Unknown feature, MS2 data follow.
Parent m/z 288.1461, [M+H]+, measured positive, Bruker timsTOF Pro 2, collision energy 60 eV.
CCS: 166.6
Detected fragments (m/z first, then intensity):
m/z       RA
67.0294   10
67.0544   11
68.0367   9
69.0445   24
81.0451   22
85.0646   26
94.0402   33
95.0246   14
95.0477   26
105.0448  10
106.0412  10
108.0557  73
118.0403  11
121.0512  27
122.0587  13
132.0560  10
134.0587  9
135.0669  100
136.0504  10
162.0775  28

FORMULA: C14H17N5O2
GROUPS: amide; pyrazole; pyrimidine
SMILES: O=C(CC1CCCCO1)Nc1cncnc1-n1cccn1
